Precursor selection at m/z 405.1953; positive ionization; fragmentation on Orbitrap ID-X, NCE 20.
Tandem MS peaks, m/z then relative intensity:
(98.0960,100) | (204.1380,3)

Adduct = [M+H]+
Formula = C20H28N4O3S
Fragments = 204.1380 C13H18NO+, 98.0960 C6H12N+
Rdbe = 9
Smiles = CN1CCC(Oc2ccc(CNS(=O)(=O)c3cn4c(n3)CCCC4)cc2)CC1
